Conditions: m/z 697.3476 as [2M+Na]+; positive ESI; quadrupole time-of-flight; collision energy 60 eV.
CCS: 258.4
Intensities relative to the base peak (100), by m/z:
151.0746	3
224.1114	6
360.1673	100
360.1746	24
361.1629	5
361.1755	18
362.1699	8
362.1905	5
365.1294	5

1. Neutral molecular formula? C20H23N3O2
2. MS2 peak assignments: 151.0746 C9H11O2+
3. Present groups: nitrile, benzene ring, pyridine, piperidine
4. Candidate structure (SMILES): N#Cc1cnc2ccccc2c1N1CCC(OCC2CCOC2)CC1
